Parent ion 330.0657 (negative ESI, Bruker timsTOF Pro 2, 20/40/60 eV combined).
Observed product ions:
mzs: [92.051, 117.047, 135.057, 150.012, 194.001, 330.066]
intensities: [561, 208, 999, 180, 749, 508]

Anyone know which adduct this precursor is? [M-H]-
Proposed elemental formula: C16H14ClN3O3
Report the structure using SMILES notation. NC(=O)c1ccc(NC(=O)CNC(=O)c2cccc(Cl)c2)cc1
